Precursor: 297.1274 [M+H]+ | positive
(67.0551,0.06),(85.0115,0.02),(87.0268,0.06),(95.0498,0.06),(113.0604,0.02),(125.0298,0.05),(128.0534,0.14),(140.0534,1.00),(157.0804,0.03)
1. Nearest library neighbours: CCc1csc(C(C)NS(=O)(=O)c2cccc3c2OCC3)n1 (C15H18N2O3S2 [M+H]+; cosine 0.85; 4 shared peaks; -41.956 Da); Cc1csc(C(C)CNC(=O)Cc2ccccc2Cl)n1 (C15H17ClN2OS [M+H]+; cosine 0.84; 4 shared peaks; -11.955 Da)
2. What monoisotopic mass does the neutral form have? 296.1195
3. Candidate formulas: C14H18ClFN4 (-0.9 ppm), C14H20N2O3S (+2.2 ppm), C11H18F6O2 (-3.3 ppm), C19H17FO2 (-3.8 ppm), C16H21ClO3 (+7.4 ppm); 32 CHNOPSFCl formulas within 10 ppm
4. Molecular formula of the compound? C14H20N2O3S
5. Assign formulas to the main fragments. 140.0534 C7H10NS+; 128.0534 C6H10NS+; 125.0298 C6H7NS+; 95.0498 C6H7O+; 67.0551 C5H7+
6. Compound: rac-(1R,3S)-3-{[2-(5-ethyl-1,3-thiazol-2-yl)ethyl]carbamoyl}cyclopentane-1-carboxylic acid
7. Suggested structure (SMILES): CCc1cnc(CCNC(=O)C2CCC(C(=O)O)C2)s1
8. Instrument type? Bruker timsTOF Pro 2
9. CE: 40 eV
